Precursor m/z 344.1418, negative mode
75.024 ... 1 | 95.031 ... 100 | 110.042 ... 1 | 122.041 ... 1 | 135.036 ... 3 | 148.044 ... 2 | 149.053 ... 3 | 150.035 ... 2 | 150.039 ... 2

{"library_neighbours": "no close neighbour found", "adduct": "[M-H]-", "candidate_formulas": "C18H20FN3O3 (+0.6 ppm), C16H22F3N3S (+1.2 ppm), C13H29ClNO5P (+5.5 ppm), C12H22F3N3O5 (-6.0 ppm); 58 CHNOPSFCl formulas within 10 ppm", "formula": "C18H20FN3O3", "name": "1-(4-fluorophenyl)-4-hydroxy-N-{7-methyl-6-oxaspiro[3.4]octan-2-yl}-1H-pyrazole-3-carboxamide", "smiles": "CC1CC2(CO1)CC(NC(=O)c1nn(-c3ccc(F)cc3)cc1O)C2", "instrument": "Bruker timsTOF Pro 2", "collision_energy": "60 eV", "ccs": "192.3"}
